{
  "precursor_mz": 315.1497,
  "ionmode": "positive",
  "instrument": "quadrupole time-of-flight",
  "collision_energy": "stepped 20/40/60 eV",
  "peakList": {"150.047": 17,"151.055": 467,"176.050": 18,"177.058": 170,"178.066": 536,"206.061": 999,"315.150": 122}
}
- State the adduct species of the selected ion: [M+H-H2O]+
- Give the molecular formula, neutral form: C21H20N2O2
- What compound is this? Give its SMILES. c1cccc(C(=O)N2CCC(O)(C3CC3)C2)c1-c1ccccc1C#N
